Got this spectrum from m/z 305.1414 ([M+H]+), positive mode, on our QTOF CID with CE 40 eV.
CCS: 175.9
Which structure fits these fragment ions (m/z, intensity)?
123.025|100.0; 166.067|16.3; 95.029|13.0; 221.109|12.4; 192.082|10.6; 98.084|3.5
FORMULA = C15H17FN4O2
SMILES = Cc1noc(CN2CCN(C(=O)c3cccc(F)c3)CC2)n1
